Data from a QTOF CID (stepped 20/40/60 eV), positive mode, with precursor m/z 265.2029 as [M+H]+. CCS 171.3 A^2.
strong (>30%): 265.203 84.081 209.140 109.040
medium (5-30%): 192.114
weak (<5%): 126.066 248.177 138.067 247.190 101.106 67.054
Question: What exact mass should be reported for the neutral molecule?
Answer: 264.1950
Question: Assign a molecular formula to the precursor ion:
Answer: C14H25N4O+
Question: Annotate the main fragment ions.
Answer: 209.140 C10H17N4O+; 192.114 C10H14N3O+; 109.040 C5H5N2O+; 84.081 C5H10N+
Question: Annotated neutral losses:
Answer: C4H8 (butene) to 209.140
Question: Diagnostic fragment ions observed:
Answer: 84.081 = tetrahydropyridinium (piperidine type)
Question: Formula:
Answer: C14H24N4O
Question: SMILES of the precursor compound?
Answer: Cc1cc(C(=O)N2CCCC(N)C2)nn1C(C)(C)C
